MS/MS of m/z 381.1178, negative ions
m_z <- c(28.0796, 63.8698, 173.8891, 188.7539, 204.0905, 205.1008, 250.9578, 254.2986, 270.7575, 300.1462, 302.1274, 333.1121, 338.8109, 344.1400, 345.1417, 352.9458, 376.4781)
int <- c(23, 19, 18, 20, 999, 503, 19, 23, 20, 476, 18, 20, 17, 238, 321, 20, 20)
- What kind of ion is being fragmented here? [M-H]-
- Possible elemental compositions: C17H17F3N4O3 (-0.5 ppm), C16H21F3O7 (+3.0 ppm), C13H19N8O4P (-4.2 ppm), C18H24ClN2O3P (+9.9 ppm); 142 CHNOPSFCl formulas within 10 ppm
- What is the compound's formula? C17H17F3N4O3
- Candidate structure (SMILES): Cc1noc(-c2ccc(C(=O)NC3CCCN(CC(F)(F)F)C3=O)cc2)n1
- Instrument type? Bruker timsTOF Pro 2
- Energy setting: stepped 20/40/60 eV
- Collision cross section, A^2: 200.0
